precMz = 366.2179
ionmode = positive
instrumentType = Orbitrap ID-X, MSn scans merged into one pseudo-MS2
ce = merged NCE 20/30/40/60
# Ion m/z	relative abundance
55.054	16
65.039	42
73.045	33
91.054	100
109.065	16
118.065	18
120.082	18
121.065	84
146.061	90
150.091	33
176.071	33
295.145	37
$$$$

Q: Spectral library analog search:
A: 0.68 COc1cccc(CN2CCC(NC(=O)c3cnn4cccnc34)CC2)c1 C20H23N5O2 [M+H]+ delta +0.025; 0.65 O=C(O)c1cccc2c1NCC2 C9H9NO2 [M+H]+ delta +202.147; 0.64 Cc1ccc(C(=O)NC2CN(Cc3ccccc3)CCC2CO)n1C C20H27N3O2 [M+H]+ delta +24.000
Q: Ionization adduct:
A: [M+H]+
Q: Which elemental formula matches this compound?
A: C19H28FN3O3
Q: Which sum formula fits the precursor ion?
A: C19H29FN3O3+
Q: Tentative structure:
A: COc1ccccc1C(CNC(=O)N1CCC(F)(CO)C1)N1CCCC1
